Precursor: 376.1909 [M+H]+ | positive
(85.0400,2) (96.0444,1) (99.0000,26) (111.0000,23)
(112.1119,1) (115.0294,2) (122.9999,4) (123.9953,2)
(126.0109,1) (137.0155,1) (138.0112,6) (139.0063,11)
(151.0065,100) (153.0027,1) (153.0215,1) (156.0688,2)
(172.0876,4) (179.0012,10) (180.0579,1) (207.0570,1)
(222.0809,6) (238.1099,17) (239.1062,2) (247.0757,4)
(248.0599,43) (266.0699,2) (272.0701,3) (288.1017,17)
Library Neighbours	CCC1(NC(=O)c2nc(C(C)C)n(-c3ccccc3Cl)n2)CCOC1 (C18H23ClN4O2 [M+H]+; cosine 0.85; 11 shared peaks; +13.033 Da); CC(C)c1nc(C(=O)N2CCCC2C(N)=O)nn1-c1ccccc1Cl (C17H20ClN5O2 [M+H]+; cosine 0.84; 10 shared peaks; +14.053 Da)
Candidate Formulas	C19H26ClN5O (+2.8 ppm), C15H32F2NO3PS (+7.4 ppm), C15H28F3NO6 (-8.7 ppm); 65 CHNOPSFCl formulas within 10 ppm
Formula	C19H26ClN5O
Precursor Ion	C19H27ClN5O+
Fragments	288.1017 C14H15ClN5+, 272.0701 C13H11ClN5+, 248.0599 C12H11ClN3O+, 247.0757 C12H12ClN4+, 222.0809 C11H13ClN3+, 172.0876 C10H10N3+, 111.0000 C6H4Cl+
Smiles	CCCN(C(=O)c1nc(C(C)C)n(-c2ccccc2Cl)n1)C1CCNC1
Name	1-(2-chlorophenyl)-5-(propan-2-yl)-N-propyl-N-(pyrrolidin-3-yl)-1H-1,2,4-triazole-3-carboxamide
Instrument	Bruker timsTOF Pro 2
Collision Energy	60 eV
Ccs	196.2
